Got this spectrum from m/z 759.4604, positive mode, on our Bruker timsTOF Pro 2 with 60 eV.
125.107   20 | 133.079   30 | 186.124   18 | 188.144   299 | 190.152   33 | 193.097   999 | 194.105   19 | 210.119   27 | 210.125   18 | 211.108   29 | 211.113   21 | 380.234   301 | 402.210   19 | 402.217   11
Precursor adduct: [2M+H]+
Formula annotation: C23H29N3O2
Looking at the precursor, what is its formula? C46H59N6O4+
Main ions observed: 380.234 C23H30N3O2+; 193.097 C10H13N2O2+; 188.144 C13H18N+
Hydrogen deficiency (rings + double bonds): 11
Inferred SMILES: Cc1nc(C(C)(C)C)[nH]c(=O)c1C(=O)N1C2CCC1CC(c1ccccc1)C2
